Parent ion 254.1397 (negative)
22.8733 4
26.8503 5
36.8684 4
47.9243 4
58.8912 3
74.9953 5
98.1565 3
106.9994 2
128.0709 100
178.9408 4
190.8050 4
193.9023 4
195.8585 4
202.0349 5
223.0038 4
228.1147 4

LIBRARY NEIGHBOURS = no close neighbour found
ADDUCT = [M-H]-
CANDIDATE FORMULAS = C13H21NO4 (-0.3 ppm), C14H22FNS (+5.0 ppm), C14H17N5 (-5.6 ppm), C11H20F3NO2 (+9.3 ppm); 8 CHNOPSFCl formulas within 10 ppm
FORMULA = C13H21NO4
SMILES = O=C(O)C1CCCN(C(=O)CC2CCCCO2)C1
INSTRUMENT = Bruker timsTOF Pro 2
COLLISION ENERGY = 60 eV
CCS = 173.2
